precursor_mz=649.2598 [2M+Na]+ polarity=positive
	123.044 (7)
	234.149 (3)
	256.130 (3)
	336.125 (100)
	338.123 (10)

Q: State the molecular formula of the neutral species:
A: C15H23NO4S
Q: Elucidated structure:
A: Cc1cc(C)c(C(=O)N(C)C2CCCCC2S(C)(=O)=O)o1
Q: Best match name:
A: N-(2-methanesulfonylcyclohexyl)-N,3,5-trimethylfuran-2-carboxamide
Q: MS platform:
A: Bruker timsTOF Pro 2
Q: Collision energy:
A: stepped 20/40/60 eV
Q: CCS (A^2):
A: 246.1
